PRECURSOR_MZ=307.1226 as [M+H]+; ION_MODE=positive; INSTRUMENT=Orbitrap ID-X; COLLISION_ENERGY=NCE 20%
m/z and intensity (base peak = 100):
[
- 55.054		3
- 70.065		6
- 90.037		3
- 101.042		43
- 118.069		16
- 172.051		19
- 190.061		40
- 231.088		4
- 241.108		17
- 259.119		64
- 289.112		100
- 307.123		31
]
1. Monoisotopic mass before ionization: 306.1150
2. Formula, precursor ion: C14H19N4O2S+
3. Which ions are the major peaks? 289.112 C14H17N4OS+; 259.119 C13H15N4O2+; 241.108 C13H13N4O+; 231.088 C11H11N4O2+; 172.051 C9H6N3O+; 118.069 C5H12NS+; 101.042 C5H9S+; 70.065 C4H8N+
4. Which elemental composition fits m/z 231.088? C11H11N4O2+
5. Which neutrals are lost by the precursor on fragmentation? H2O (water) to 289.112, CH4S (methanethiol) to 259.119
6. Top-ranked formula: C14H18N4O2S
7. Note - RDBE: 8
8. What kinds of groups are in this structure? amide; alcohol; thioether; pyridine; pyrazole
9. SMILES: c1cccc(-c2cc(C(=O)NC(CO)CCSC)[nH]n2)n1
